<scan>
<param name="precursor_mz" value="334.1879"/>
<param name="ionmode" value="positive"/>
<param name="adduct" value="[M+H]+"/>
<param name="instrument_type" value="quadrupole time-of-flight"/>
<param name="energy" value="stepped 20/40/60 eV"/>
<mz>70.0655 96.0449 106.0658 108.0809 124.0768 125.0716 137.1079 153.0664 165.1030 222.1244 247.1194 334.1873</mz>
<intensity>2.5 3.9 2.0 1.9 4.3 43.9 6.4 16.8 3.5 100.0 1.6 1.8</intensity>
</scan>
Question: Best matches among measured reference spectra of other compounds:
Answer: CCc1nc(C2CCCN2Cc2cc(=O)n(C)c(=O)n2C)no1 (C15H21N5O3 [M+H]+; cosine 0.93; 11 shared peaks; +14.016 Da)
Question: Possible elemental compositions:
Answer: C8H25ClFN9O2 (+0.7 ppm), C16H23N5O3 (+1.6 ppm), C15H27NO7 (+5.6 ppm); 23 CHNOPSFCl formulas within 10 ppm
Question: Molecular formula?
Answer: C16H23N5O3
Question: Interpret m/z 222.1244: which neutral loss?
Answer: C5H8N2O
Question: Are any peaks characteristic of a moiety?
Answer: 70.0655 = pyrrolinium (proline/pyrrolidine immonium)
Question: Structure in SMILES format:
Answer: CC(C)c1nc(C2CCCN2Cc2cc(=O)n(C)c(=O)n2C)no1
